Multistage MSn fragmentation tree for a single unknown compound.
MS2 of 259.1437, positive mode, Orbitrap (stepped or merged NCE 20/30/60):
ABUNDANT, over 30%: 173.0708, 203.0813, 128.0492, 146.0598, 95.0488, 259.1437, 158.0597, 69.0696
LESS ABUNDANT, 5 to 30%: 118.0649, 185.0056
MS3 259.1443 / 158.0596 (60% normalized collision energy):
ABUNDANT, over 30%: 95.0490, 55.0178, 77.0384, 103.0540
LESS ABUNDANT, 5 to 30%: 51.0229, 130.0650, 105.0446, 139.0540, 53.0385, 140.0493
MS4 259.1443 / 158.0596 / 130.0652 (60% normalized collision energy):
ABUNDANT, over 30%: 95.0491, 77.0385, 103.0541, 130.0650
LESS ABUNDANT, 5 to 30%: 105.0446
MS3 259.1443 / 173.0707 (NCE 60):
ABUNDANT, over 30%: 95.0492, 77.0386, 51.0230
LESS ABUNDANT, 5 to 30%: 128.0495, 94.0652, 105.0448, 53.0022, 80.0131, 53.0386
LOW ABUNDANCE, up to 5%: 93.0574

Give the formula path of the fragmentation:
C15H19N2O2+, minus C5H11NO gives C10H8NO+, minus CO gives C9H8N+
C15H19N2O2+, minus C5H10O gives C10H9N2O+
Adduct: [M+H]+
Formula: C15H18N2O2
Smiles: C=C(C)CCNC(=O)C1CC(c2ccccc2)=NO1
